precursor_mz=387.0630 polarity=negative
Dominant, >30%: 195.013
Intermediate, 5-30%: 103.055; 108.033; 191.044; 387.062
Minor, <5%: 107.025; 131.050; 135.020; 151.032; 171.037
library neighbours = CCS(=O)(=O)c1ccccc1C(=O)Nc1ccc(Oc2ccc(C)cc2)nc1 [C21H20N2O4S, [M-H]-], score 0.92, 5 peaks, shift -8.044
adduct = [M-H]-
formula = C16H15F3N2O4S
precursor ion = C16H14F3N2O4S-
fragments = 191.044 C7H6F3N2O-; 108.033 C5H4N2O-
smiles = CCS(=O)(=O)c1ccccc1C(=O)Nc1ccc(OCC(F)(F)F)nc1
name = 2-(ethanesulfonyl)-N-[6-(2,2,2-trifluoroethoxy)pyridin-3-yl]benzamide
instrument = Bruker timsTOF Pro 2
collision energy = 20/40/60 eV combined
ccs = 187.8
